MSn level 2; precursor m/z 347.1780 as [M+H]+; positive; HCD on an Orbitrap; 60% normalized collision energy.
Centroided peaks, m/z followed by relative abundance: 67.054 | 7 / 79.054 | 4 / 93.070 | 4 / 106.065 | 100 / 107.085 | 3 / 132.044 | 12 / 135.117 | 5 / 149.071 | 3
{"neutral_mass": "346.1715", "formula": "C19H26N2O2S", "fragments": "132.044 C8H6NO+; 106.065 C7H8N+; 67.054 C5H7+", "smiles": "C[S+]([O-])Cc1ccccc1NC(=O)NC1CC2CC1C1CCCC21"}
